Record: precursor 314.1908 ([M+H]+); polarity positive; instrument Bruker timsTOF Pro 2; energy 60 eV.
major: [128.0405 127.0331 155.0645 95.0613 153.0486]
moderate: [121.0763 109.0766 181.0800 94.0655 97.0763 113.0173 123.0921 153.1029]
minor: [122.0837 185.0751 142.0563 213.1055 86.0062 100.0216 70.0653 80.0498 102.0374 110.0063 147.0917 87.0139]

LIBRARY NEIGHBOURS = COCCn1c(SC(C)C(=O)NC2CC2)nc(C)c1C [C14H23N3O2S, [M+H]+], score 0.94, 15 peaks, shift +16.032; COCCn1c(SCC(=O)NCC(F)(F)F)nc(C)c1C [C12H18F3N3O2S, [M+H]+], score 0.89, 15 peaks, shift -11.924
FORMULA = C15H27N3O2S
FRAGMENTS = 181.0800 C9H13N2S+; 155.0645 C7H11N2S+; 153.0486 C7H9N2S+; 128.0405 C5H8N2S+; 127.0331 C5H7N2S+; 121.0763 C7H9N2+; 109.0766 C6H9N2+; 95.0613 C5H7N2+
SMILES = COCCn1c(SC(C)C(=O)NC(C)(C)C)nc(C)c1C
